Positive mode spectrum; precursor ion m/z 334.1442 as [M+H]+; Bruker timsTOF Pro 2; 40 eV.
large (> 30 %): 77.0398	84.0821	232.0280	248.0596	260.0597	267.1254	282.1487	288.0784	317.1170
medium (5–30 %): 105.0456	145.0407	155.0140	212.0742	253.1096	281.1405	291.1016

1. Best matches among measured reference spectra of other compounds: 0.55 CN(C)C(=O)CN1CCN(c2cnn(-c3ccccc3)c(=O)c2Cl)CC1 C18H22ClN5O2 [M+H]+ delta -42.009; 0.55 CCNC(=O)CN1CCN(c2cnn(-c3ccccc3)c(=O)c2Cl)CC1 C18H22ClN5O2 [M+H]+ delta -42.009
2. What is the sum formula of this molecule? C16H20ClN5O
3. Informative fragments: 77.0398 = phenyl
4. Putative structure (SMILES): C1CN(c2cnn(-c3ccccc3)c(=O)c2Cl)CCN1CCN
